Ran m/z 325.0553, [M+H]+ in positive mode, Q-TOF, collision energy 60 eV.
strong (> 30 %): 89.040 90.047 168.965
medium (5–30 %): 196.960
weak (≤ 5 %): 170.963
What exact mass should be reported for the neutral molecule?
324.0473
Which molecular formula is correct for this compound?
C14H17BrN2O2
Structure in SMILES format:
Cc1cc(Br)ccc1C(=O)N1CC(C)C(C(N)=O)C1
